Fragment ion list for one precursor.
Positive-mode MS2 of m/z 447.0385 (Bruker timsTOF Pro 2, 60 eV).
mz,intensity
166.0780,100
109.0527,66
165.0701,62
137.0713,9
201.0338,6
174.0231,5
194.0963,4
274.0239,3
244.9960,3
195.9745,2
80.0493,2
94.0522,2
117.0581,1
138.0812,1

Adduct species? [M+H]+
So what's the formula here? C20H19BrN2O3S
Q: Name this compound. N-[(2-bromophenyl)(phenyl)methyl]-5-methoxy-N-methylpyridine-3-sulfonamide
Please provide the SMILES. COc1cncc(S(=O)(=O)N(C)C(c2ccccc2)c2ccccc2Br)c1
